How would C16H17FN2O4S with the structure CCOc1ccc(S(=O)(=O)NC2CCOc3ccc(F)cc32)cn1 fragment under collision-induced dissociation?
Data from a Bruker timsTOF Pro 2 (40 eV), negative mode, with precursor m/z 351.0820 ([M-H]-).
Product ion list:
m/z 76.0186 intensidad 5 = C5H2N-
m/z 94.0288 intensidad 3 = C5H4NO-
m/z 111.0243 intensidad 6 = C9H3-
m/z 122.0607 intensidad 84 = C7H8NO-
m/z 136.0203 intensidad 5 = C7H3FNO-
m/z 186.0228 intensidad 100 = C7H8NO3S-
m/z 323.0499 intensidad 4 = C14H12FN2O4S-
